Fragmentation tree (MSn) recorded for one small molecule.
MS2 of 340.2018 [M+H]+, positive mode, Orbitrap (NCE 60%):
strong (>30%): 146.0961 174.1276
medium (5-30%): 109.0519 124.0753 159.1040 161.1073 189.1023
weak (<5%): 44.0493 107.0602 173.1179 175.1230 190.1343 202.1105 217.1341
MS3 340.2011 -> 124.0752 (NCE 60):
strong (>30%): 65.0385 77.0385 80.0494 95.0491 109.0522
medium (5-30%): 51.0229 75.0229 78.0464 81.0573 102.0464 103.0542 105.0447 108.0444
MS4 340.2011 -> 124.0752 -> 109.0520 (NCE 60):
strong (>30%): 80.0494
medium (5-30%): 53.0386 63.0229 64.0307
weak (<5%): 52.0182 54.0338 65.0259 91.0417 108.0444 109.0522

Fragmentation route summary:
C20H26N3O2+ -(C13H16N2O)-> C7H10NO+ -(CH3)-> C6H7NO+
1. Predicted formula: C20H25N3O2
2. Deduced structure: COc1ccccc1NC(=O)NCCc1ccc2c(c1)CCCN2C
